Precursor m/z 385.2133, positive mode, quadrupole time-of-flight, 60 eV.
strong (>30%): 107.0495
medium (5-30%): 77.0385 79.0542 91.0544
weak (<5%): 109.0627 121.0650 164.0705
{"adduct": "[M+H]+", "formula": "C22H28N2O4", "groups": "amide; tertiary amine; benzene ring", "smiles": "CCN(CC(=O)Nc1ccc2c(c1)OCCO2)Cc1ccccc1OC(C)C"}
